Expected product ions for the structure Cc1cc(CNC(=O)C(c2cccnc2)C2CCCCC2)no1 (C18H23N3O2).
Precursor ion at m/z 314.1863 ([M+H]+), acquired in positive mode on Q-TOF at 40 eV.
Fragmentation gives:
1) 92.050 (0.22)
2) 93.058 (0.09)
3) 94.066 (0.09)
4) 106.066 (0.22)
5) 118.066 (0.07)
6) 132.081 (0.05)
7) 174.128 (1.00)
8) 202.123 (0.14)
Collision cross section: 182.0
